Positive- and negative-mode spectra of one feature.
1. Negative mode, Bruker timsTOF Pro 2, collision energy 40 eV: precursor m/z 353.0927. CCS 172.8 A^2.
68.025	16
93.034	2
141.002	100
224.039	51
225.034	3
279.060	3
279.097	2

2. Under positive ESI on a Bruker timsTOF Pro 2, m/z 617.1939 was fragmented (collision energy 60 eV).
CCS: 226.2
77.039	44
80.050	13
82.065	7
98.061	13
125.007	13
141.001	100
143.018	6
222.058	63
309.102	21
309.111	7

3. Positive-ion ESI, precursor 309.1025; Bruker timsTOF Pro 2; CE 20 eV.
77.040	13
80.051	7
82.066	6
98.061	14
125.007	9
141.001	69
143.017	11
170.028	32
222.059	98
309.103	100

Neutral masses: 308.0945 from 353.0927 as [M+HCOO]-; 308.0933 from 617.1939 as [2M+H]+; 308.0952 from 309.1025 as [M+H]+.
Predicted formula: C13H16N4O3S. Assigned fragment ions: from the [2M+H]+ precursor, 222.058 C11H12NO2S+; 141.001 C6H5O2S+; 98.061 C5H8NO+; 80.050 C5H6N+; 77.039 C6H5+. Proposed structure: O=S(=O)(c1ccccc1)N1CCC(O)(Cn2ccnn2)C1.
